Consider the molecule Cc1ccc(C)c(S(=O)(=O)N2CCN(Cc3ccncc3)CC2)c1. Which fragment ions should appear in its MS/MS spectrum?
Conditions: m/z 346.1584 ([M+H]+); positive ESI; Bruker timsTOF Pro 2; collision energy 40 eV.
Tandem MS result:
Abundant, 30-100%: m/z 135.092 [C8H11N2+] 80.050 [C5H6N+] 177.126 97.076 [C5H9N2+] 267.117 [C13H19N2O2S+]
Less abundant, 5-30%: m/z 105.070 [C8H9+] 93.057 [C6H7N+] 106.065 [C7H8N+] 121.076 [C7H9N2+] 176.119 [C10H14N3+] 107.061 [C6H7N2+] 133.076 [C8H9N2+] 92.050 [C6H6N+]
Low abundance, 0-5%: m/z 83.061 [C4H7N2+] 147.092 [C9H11N2+] 94.066 [C6H8N+] 120.068 [C7H8N2+] 79.042 [C5H5N+] 85.076 [C4H9N2+] 119.087
CCS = 187.8
